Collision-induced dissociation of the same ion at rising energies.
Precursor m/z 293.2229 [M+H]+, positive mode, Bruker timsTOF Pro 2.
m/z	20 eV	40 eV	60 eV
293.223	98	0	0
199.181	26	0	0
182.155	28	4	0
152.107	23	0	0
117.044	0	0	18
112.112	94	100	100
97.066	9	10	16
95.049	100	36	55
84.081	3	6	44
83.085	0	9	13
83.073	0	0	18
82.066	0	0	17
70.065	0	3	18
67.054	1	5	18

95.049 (C6H7O+) dominates at low energy and 112.112 (C7H14N+) at high energy.
Formula: C17H28N2O2
Smiles: CCC1CN(C(=O)C(C)C)CCC1NCc1occc1C
Name: 1-(3-ethyl-4-{[(3-methylfuran-2-yl)methyl]amino}piperidin-1-yl)-2-methylpropan-1-one
